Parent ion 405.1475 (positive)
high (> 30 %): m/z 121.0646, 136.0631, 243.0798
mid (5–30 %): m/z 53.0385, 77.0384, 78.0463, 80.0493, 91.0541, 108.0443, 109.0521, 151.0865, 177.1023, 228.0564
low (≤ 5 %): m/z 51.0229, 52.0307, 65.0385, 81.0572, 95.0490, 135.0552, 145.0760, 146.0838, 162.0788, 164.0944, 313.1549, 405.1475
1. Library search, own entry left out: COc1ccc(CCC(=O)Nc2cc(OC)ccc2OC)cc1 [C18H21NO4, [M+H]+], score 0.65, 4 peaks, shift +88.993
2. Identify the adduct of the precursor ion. [M+H]+
3. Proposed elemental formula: C20H24N2O5S
4. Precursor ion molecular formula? C20H25N2O5S+
5. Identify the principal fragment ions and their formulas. 243.0798 C10H15N2O3S+; 228.0564 C9H12N2O3S+; 136.0631 C7H8N2O+; 121.0646 C8H9O+; 78.0463 C6H6+
6. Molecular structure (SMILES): COc1ccc(CCC(=O)Nc2cc(N3CCCS3(=O)=O)ccc2OC)cc1
7. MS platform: Orbitrap ID-X, MSn scans merged into one pseudo-MS2
8. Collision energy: merged NCE 20/30/40/60
